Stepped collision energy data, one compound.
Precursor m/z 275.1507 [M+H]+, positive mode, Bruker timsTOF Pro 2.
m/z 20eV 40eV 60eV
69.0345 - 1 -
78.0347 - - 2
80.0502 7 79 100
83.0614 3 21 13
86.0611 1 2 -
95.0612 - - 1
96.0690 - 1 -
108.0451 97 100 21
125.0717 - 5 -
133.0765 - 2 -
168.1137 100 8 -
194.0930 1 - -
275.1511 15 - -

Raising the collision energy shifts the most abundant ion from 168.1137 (C8H14N3O+) to 80.0502 (C5H6N+).
Fragment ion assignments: 168.1137 C8H14N3O+; 108.0451 C6H6NO+; 83.0614 C4H7N2+; 80.0502 C5H6N+
Chemical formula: C14H18N4O2
Which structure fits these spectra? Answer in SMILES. Cc1cnn(C2C(O)CC2NC(=O)Cc2ccc[nH]2)c1
